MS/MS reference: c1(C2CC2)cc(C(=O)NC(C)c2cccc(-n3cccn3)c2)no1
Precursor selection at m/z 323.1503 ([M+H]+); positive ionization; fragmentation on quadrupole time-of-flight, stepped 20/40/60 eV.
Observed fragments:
| peak_mz | Intensity % |
| ---: | ---: |
| 171.0921 | 100 |
| 144.0807 | 11 |
| 156.0685 | 9 |
| 136.0397 | 7 |
| 103.0546 | 7 |
| 130.0654 | 7 |
| 323.1506 | 6 |
CCS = 177.8
